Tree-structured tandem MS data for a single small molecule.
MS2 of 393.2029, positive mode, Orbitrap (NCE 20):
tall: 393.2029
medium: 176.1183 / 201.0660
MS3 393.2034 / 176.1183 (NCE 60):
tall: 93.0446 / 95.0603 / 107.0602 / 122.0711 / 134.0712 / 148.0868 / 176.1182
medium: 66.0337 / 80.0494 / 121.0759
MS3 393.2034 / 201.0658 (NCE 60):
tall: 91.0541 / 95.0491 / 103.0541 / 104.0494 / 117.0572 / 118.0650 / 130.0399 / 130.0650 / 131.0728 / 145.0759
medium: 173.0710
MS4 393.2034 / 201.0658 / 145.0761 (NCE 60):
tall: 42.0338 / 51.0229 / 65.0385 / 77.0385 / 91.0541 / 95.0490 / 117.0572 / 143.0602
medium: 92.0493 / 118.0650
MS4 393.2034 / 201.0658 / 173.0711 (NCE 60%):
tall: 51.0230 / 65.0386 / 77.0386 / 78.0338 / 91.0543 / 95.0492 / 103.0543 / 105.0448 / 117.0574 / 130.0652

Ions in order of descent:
C21H25N6O2+, minus C11H11N3O2 gives C10H14N3+
C21H25N6O2+, minus C10H16N4 gives C11H9N2O2+, minus C2O2 gives C9H9N2+
C21H25N6O2+, minus C10H16N4 gives C11H9N2O2+, minus CO gives C10H9N2O+
Q: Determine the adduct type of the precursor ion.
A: [M+H]+
Q: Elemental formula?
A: C21H24N6O2
Q: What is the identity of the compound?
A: 4-(5-methyl-2-oxo-2,3-dihydro-1H-imidazol-1-yl)-N-[1-(6-methylpyridazin-3-yl)piperidin-3-yl]benzamide
Q: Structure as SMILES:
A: Cc1ccc(N2CCCC(NC(=O)c3ccc(-n4c(C)c[nH]c4=O)cc3)C2)nn1
